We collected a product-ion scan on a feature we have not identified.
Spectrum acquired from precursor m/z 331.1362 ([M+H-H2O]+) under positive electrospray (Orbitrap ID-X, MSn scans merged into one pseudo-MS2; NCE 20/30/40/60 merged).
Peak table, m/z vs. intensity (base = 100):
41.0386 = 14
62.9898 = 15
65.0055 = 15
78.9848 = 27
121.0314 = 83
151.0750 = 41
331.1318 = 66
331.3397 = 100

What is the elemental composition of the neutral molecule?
C19H24O4S
Structure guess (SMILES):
CS(=O)(=O)CCCOc1cc(C)c(-c2cccc(CO)c2)c(C)c1
